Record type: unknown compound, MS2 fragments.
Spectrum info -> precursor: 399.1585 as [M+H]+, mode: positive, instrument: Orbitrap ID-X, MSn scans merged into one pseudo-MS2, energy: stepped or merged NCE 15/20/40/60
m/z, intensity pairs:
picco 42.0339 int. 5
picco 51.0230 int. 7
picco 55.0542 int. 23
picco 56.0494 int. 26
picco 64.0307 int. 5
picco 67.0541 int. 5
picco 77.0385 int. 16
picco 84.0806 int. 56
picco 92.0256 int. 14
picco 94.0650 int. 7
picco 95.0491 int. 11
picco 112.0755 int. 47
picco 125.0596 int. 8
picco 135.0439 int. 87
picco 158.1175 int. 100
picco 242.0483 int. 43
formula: C18H26N2O6S
smiles: CCOC(=O)C1CCN(S(=O)(=O)CCNC(=O)c2ccc(OC)cc2)CC1
